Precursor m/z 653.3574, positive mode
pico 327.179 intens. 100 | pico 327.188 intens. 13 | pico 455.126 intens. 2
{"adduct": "[2M+H]+", "neutral_mass": "326.1743", "formula": "C18H22N4O2", "instrument": "Bruker timsTOF Pro 2", "collision_energy": "20 eV", "ccs": "241.9"}
